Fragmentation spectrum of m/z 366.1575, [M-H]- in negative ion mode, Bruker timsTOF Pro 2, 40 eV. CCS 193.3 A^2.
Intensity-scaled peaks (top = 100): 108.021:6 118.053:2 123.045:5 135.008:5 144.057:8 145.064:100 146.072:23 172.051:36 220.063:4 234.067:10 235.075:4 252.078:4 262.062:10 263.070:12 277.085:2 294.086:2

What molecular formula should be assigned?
C19H21N5O3
Identify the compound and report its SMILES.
CCCOc1cc(OC)ccc1C(=O)Nc1cc(-n2cnnn2)ccc1C
